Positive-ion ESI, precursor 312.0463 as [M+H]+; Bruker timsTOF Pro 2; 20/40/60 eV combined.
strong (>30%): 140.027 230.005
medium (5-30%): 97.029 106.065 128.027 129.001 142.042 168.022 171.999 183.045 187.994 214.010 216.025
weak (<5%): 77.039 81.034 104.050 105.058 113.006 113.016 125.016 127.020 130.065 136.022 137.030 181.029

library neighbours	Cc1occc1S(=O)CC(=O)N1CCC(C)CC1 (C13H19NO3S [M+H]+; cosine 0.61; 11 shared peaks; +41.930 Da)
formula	C14H14ClNO3S
fragments	230.005 C9H9ClNO2S+, 171.999 C7H7ClNS+, 140.027 C7H7ClN+
smiles	C(=O)(CS(=O)c1ccoc1C)Nc1ccc(Cl)cc1C
name	N-(4-chloro-2-methylphenyl)-2-[(2-methylfuran-3-yl)sulfinyl]acetamide
